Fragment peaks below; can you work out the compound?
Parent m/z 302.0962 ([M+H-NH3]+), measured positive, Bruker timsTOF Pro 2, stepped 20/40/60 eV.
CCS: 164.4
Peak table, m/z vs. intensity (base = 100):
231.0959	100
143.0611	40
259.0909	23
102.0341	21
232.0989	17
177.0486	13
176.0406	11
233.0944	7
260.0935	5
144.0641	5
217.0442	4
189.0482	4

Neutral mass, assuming [M+H-NH3]+: 302.0962 + 16.0193 = 318.1155 Da.
Candidate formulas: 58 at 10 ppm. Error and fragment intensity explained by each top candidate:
C15H18N4O2S +1.3 ppm, 87%
C14H20ClFN2O3 +2.6 ppm, 73%
C13H20FN2O4P +3.1 ppm, 78%
Record: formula C15H18N4O2S; mass accuracy +1.3 ppm; RDBE 9; chosen by fragment support.
Explained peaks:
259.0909 C14H15N2OS+, loss of isocyanic acid (CHNO)
231.0959 C13H15N2S+, loss of C2HNO2
217.0442 C11H9N2OS+, loss of C4H7NO
189.0482 C10H9N2S+, loss of C5H7NO2
177.0486 C9H9N2S+, loss of C6H7NO2
176.0406 C9H8N2S+, loss of C6H8NO2
143.0611 C9H7N2+, loss of C6H9NO2S
Observed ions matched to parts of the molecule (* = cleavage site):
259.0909 *C(=O)C(Sc1nc2ccccc2nc1C)C(C)C
231.0959 *C(Sc1nc2ccccc2nc1C)C(C)C
217.0442 *C(=O)C(*)Sc1nc2ccccc2nc1C
189.0482 *C(*)Sc1nc2ccccc2nc1C
So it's Cc1nc2ccccc2nc1SC(C(=O)NC(N)=O)C(C)C, which fits C15H18N4O2S.
